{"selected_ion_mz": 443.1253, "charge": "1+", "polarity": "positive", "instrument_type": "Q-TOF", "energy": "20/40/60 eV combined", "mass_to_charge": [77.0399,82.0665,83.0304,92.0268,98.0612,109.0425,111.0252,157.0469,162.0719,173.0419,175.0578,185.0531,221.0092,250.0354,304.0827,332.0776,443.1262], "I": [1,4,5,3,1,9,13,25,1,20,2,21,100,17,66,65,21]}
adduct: [M+H]+
neutral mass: 442.1174
formula: C20H21F3N2O4S
fragments: 332.0776 C14H16F2NO4S+, 83.0304 C2H5F2O+, 82.0665 C5H8N+
smiles: O=C(Nc1ccc(F)cc1)C1CCN(S(=O)(=O)c2ccc(OCC(F)F)cc2)CC1
